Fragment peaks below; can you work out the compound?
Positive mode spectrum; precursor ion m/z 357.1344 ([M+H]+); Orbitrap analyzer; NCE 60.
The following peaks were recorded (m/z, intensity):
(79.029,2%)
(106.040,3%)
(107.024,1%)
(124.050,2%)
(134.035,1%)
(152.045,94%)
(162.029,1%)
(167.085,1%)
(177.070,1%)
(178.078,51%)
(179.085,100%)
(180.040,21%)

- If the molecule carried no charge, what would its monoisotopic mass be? 356.1273
- Write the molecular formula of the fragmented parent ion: C21H17N4O2+
- Which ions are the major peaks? 179.085 C14H11+, 178.078 C14H10+
- Give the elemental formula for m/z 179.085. C14H11+
- What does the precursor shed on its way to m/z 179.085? C7H6N4O2
- What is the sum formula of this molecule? C21H16N4O2
- Total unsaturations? 16
- What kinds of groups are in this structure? amide; benzene ring; pyridine; imidazole
- Assigned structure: O=C(c1ccc2[nH]c(=O)[nH]c2n1)N1Cc2ccccc2-c2ccccc2C1
